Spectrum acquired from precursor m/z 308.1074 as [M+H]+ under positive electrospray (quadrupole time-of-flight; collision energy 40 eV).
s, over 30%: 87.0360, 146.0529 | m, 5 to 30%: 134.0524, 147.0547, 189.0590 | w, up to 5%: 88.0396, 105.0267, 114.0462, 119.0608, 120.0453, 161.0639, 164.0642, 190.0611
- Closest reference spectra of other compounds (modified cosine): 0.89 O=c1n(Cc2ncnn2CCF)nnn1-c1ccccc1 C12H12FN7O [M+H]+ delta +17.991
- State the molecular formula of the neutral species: C12H11F2N7O
- Assign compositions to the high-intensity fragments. 146.0529 C5H6F2N3+; 134.0524 C4H6F2N3+
- Which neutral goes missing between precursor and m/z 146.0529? C7H6N4O
- Report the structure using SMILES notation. O=c1n(Cc2ncnn2CC(F)F)nnn1-c1ccccc1
